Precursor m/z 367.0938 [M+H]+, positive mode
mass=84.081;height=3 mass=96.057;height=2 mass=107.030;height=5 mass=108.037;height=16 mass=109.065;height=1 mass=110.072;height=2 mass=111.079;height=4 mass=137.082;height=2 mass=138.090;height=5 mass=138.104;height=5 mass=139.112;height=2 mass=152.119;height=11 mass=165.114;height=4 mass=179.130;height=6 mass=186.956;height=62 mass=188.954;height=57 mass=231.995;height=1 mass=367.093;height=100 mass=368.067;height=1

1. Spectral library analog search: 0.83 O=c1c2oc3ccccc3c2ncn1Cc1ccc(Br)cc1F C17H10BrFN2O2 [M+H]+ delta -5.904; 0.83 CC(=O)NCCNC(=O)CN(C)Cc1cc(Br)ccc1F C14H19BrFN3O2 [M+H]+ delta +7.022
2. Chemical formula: C16H20BrFN4
3. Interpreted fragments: 186.956 C7H5BrF+, 152.119 C8H14N3+, 108.037 C7H5F+
4. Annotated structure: CC(C)Cc1nnc2n1CCN(Cc1ccc(F)c(Br)c1)C2
5. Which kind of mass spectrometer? Bruker timsTOF Pro 2
6. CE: 20/40/60 eV combined
7. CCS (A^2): 182.1
